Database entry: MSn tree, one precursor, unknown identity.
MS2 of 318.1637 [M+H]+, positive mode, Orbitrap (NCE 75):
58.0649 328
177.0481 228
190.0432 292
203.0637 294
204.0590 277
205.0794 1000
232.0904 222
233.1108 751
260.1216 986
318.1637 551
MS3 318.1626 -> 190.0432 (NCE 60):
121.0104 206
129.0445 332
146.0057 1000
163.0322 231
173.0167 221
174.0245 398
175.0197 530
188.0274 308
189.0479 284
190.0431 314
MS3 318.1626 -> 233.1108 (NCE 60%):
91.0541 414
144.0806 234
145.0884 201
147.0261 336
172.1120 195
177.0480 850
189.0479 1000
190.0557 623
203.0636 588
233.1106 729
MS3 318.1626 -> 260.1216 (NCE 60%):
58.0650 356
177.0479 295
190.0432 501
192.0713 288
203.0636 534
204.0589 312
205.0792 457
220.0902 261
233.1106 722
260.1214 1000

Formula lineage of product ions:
C17H24N3OS+ -(C8H16O)-> C9H8N3S+
C17H24N3OS+ -(C3H6O)-> C14H18N3S+
formula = C17H23N3OS
smiles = C1CCCc2sc3ncnc(N4CC(C)OC(C)C4)c3c2C1
